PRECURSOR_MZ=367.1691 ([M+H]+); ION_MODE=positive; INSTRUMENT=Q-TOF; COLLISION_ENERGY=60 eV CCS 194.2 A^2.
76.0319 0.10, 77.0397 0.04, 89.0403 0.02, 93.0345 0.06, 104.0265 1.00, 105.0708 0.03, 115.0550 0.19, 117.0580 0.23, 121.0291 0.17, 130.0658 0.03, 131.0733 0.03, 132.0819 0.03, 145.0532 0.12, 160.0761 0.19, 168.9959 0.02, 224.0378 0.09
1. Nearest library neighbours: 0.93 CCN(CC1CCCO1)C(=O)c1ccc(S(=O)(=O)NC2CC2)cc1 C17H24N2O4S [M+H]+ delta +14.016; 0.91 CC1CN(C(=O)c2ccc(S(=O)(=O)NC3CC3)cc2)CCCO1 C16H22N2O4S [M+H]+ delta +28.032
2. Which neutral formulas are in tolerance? C18H26N2O4S (+1.4 ppm), C21H23ClN4 (+1.9 ppm), C18H29ClF2OS (+6.2 ppm), C13H24ClFN6O3 (+9.8 ppm); 77 CHNOPSFCl formulas within 10 ppm
3. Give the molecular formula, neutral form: C18H26N2O4S
4. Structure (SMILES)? O=C(c1ccc(S(=O)(=O)NC2CC2)cc1)N1CCCC1(CO)CCC
